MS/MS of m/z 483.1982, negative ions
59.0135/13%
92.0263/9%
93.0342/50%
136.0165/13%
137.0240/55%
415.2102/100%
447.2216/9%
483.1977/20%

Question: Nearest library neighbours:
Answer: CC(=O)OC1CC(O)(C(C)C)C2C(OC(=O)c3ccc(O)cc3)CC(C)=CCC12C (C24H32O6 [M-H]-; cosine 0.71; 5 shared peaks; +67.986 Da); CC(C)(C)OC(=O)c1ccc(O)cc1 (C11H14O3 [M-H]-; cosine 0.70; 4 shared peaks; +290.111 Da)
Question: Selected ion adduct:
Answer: [M+Cl]-
Question: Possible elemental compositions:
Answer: C17H38ClFN4O4S (+0.4 ppm), C13H37ClN10OS2 (+1.4 ppm), C27H33N2O2P (+1.9 ppm), C22H35ClF2N2O3 (-3.6 ppm), C21H36O10 (-4.6 ppm); 71 CHNOPSFCl formulas within 5 ppm
Question: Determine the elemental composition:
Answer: C21H36O10
Question: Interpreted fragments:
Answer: 447.2216 C21H35O10-, 137.0240 C7H5O3-, 136.0165 C7H4O3-, 93.0342 C6H5O-, 59.0135 C2H3O2-
Question: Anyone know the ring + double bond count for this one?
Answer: 4
Question: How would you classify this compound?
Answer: Prenol lipids / Terpene glycosides
Question: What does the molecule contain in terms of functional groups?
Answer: alcohol, glycoside, prenyl
Question: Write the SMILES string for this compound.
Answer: C(COC1OC(COC2OCC(O)(CO)C2O)C(O)C(O)C1O)=C(C)CCC=C(C)C
Question: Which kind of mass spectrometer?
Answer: Orbitrap ID-X, MSn scans merged into one pseudo-MS2
Question: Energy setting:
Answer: stepped or merged NCE 20/30/40/60
